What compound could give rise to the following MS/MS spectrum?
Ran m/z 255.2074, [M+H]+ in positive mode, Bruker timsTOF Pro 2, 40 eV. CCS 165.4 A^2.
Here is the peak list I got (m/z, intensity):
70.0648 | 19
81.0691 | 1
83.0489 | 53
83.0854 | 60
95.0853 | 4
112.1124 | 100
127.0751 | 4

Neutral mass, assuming [M+H]+: 255.2074 - 1.0073 = 254.2001 Da.
Formula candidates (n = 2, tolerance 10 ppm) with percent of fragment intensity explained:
C14H26N2O2 +2.7 ppm, 100%
C7H23FN8O +8.8 ppm, 2%
Preferred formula C14H26N2O2 -- +2.7 ppm, RDBE 3, strongest fragment support.
Assigned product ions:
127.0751 C7H11O2+, loss of C7H16N2
112.1124 C7H14N+, loss of C7H13NO2
95.0853 C7H11+, loss of C7H16N2O2
83.0854 C6H11+, loss of C8H16N2O2
83.0489 C5H7O+, loss of C9H20N2O
70.0648 C4H8N+, loss of C10H19NO2
Candidate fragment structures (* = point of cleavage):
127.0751 *C(=O)CC1CCOCC1
112.1124 *C1CCNCC1(C)C
83.0489 *C1CCOCC1
70.0648 *NCC(*)(C)C
Output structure CC1(C)CNCCC1NC(=O)CC1CCOCC1, formula C14H26N2O2.
